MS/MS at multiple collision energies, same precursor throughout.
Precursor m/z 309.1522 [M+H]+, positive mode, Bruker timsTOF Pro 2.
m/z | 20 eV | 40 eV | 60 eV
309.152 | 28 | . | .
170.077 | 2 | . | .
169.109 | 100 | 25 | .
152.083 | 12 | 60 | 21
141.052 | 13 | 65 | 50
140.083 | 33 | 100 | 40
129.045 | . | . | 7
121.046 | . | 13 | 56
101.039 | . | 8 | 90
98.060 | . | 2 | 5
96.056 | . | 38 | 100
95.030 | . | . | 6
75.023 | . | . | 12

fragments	169.109 C7H13N4O+; 152.083 C7H10N3O+; 141.052 C8H7F2+; 140.083 C6H10N3O+; 75.023 C6H3+
formula	C15H18F2N4O
smiles	CC(NCc1nnc2n1CCOCC2)c1ccc(F)cc1F
